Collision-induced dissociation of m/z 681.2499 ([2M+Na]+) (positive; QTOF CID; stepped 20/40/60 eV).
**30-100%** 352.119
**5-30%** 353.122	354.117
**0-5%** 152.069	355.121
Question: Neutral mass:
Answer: 329.1297
Question: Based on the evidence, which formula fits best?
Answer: C15H23NO5S
Question: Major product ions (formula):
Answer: 352.119 C15H23NNaO5S+
Question: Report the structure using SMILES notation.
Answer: CCOC(=O)CN(C(C)C)S(=O)(=O)c1ccc(OC)cc1C
